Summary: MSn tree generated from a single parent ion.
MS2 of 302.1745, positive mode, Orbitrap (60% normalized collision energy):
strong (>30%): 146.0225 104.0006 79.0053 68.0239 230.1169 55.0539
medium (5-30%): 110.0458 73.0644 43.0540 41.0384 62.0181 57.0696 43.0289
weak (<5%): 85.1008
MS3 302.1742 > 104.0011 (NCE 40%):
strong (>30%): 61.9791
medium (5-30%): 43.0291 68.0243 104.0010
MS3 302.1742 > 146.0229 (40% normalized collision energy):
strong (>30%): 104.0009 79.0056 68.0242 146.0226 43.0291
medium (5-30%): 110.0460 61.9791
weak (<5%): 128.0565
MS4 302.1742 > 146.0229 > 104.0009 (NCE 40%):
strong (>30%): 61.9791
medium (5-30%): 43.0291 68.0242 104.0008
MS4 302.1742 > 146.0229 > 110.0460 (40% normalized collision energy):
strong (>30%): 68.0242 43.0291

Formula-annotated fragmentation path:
C13H25ClN5O+ -(C10H20O)-> C3H5ClN5+ -(CH2N2)-> C2H3ClN3+
C13H25ClN5O+ -(C10H20O)-> C3H5ClN5+ -(ClH)-> C3H4N5+
Precursor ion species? [M+H]+
Based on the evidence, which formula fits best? C13H24ClN5O
What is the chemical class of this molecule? Triazines / Aminotriazines
Identify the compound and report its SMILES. CCCCCCNc1nc(Cl)nc(NC(C)(C)CO)n1
